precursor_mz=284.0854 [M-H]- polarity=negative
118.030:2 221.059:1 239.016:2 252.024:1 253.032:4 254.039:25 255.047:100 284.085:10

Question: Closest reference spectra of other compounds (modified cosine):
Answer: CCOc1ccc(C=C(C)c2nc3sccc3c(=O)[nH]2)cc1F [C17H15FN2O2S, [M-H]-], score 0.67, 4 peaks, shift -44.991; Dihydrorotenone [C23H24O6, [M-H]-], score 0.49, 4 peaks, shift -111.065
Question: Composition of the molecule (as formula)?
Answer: C15H15N3OS
Question: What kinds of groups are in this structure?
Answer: aniline nitrogen; benzene ring; thiophene; pyrimidine
Question: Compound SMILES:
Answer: CCOc1ccc(Nc2ncnc3sc(C)cc23)cc1
Question: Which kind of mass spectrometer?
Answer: Orbitrap ID-X, MSn scans merged into one pseudo-MS2
Question: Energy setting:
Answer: merged NCE 20/30/40/60
